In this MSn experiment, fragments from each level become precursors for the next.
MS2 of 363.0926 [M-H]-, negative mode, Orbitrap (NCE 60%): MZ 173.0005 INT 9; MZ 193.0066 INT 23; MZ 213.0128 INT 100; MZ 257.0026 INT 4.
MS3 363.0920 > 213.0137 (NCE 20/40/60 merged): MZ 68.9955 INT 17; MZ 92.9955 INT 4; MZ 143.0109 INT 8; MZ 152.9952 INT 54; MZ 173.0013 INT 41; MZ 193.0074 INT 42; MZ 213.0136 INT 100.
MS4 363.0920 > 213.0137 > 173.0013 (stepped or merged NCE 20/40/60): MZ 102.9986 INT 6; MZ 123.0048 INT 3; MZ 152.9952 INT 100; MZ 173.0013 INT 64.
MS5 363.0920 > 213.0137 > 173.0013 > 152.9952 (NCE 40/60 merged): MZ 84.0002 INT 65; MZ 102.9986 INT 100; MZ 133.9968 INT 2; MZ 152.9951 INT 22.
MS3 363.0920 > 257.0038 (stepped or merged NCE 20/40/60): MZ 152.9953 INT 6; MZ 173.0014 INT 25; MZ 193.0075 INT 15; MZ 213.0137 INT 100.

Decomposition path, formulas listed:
C16H13F6N2O- -(C8H10N2O)-> C8H3F6- -(F2H2)-> C8HF4-
FORMULA: C16H14F6N2O
SMILES: O=C(NCCCn1cccc1)c1cc(C(F)(F)F)cc(C(F)(F)F)c1
